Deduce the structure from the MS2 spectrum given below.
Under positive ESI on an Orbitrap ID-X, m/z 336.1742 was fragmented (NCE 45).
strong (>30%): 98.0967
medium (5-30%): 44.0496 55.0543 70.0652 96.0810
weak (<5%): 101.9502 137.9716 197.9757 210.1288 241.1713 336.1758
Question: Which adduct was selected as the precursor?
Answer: [M+H]+
Question: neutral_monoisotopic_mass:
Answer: 335.1667
Question: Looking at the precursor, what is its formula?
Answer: C17H26N3O2S+
Question: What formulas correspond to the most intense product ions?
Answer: 98.0967 C6H12N+; 96.0810 C6H10N+; 70.0652 C4H8N+; 55.0543 C4H7+; 44.0496 C2H6N+
Question: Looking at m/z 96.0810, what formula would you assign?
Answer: C6H10N+
Question: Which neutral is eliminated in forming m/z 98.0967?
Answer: C11H14N2O2S
Question: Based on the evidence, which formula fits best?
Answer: C17H25N3O2S
Question: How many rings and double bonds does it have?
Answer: 7
Question: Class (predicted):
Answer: Organoheterocyclic compounds > Indoles and derivatives > Indoles
Question: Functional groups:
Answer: tertiary amine, sulfonamide, benzene ring, indole, piperidine
Question: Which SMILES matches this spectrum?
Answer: CNS(=O)(=O)CCc1ccc2[nH]cc(C3CCN(C)CC3)c2c1
Question: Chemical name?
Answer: naratriptan
